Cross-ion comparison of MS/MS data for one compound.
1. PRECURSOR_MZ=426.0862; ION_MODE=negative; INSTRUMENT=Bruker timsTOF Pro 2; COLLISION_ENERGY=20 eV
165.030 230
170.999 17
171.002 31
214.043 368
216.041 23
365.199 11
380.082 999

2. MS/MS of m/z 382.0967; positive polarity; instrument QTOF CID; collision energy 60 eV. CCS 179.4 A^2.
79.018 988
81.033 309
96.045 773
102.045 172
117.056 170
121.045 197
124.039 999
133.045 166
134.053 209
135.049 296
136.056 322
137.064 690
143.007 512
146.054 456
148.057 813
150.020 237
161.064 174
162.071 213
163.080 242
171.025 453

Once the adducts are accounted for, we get 381.0880 from 426.0862 as [M+HCOO]-, 381.0894 from 382.0967 as [M+H]+.
What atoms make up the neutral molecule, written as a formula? C17H17ClFN3O4
Which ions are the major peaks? from the [M+HCOO]- precursor, 380.082 C17H16ClFN3O4-, 171.002 C8H5ClFO-, 165.030 C7H5N2O3-
In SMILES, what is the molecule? NC(=O)c1ccc(CNC(=O)N2CCOC(c3ccc(F)c(Cl)c3)C2)o1
